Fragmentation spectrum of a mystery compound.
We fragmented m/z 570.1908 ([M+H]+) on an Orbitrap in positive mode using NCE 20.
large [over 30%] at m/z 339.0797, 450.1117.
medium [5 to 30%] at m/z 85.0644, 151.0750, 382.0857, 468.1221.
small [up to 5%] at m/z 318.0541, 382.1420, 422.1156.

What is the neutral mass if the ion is [M+H]+? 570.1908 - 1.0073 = 569.1835 Da.
Accurate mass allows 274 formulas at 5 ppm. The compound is C28H31N3O8S (+0.6 ppm, 15 rings plus double bonds).
Fragments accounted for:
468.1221 C23H22N3O6S+, loss of C5H10O2
450.1117 C23H20N3O5S+, loss of C5H12O3
382.0857 C19H16N3O4S+, loss of C9H16O4
151.0750 C9H11O2+, loss of C19H21N3O6S
85.0644 C5H9O+, loss of C23H23N3O7S
Candidate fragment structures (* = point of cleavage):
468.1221 *C(Cn1c(=O)n(C(C)(C)C(=O)O)c(=O)c2c(C)c(-c3ncco3)sc21)c1ccccc1OC
382.0857 *C(Cn1c(=O)n(*)c(=O)c2c(C)c(-c3ncco3)sc21)c1ccccc1OC
151.0750 *CC(O*)c1ccccc1OC
85.0644 *C1CCOCC1
Solution: Firsocostat (C28H31N3O8S), SMILES c1(C(Cn2c(=O)n(C(C)(C)C(=O)O)c(=O)c3c(C)c(-c4ncco4)sc32)OC2CCOCC2)ccccc1OC.
